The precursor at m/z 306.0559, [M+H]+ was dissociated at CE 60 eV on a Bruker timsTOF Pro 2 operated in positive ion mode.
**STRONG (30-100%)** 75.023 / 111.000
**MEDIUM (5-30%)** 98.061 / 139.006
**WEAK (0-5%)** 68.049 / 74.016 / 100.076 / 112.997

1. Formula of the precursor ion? C12H17ClNO4S+
2. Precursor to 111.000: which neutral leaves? C6H13NO4S
3. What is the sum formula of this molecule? C12H16ClNO4S
4. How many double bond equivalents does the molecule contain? 5
5. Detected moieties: alcohol, methoxy, sulfonamide, benzene ring, pyrrolidine, aryl chloride
6. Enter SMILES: COC1CC(CO)N(S(=O)(=O)c2cccc(Cl)c2)C1
